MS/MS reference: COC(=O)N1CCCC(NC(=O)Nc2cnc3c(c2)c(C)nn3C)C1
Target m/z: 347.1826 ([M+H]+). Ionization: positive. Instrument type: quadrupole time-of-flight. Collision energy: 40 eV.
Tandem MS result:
strong (>30%): 142.0868 163.0985 189.0777
medium (5-30%): 70.0655 82.0653 84.0813 110.0605 122.0718 127.0870 148.0752 153.0664 315.1565
